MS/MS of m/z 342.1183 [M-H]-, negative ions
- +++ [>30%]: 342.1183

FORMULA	C14H16F3N5O2
INSTRUMENT	Orbitrap ID-X
COLLISION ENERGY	20% (normalized)
